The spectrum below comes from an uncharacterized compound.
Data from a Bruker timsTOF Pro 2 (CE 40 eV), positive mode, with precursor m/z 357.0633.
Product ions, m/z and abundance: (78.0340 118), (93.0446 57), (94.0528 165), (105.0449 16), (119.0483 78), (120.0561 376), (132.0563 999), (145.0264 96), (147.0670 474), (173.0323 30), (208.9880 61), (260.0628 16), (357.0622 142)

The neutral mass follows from [M+H]+ as 357.0633 - 1.0073 = 356.0560 Da.
Mass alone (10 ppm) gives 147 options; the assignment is C14H11F3N4O2S, error +1.5 ppm, RDBE 10.
Proposed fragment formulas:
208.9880 C7H4F3O2S+, loss of C7H8N4
147.0670 C7H7N4+, loss of C7H5F3O2S
145.0264 C7H4F3+, loss of C7H8N4O2S
120.0561 C6H6N3+, loss of C8H6F3NO2S
Pretty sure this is O=S(=O)(NCc1nnc2ccccn12)c1ccc(C(F)(F)F)cc1 - formula checks out as C14H11F3N4O2S.
